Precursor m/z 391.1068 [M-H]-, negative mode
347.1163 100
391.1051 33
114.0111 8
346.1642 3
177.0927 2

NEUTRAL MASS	392.1139
CANDIDATE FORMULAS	C19H21ClN2O5 (+0.5 ppm), C13H30ClN2O3PS2 (+4.3 ppm), C16H18FN6O3P (-5.4 ppm), C12H23F3N4O3S2 (-5.8 ppm); 164 CHNOPSFCl formulas within 10 ppm
FORMULA	C19H21ClN2O5
FRAGMENTS	347.1163 C18H20ClN2O3-, 114.0111 C5H5ClN-
SMILES	COc1cc2c(cc1OC)C(CC(=O)O)N(C(=O)c1cc(Cl)cn1C)CC2
INSTRUMENT	Bruker timsTOF Pro 2
COLLISION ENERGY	20 eV
CCS	199.3
